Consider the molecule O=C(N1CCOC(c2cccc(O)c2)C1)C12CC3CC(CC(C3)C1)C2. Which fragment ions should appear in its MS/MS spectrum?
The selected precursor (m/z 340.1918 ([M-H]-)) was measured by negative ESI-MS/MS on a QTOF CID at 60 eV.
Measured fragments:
106.0426 282
107.0506 762
121.0302 991
135.0454 999
160.0411 443
179.1082 602
220.1359 230
340.1941 573
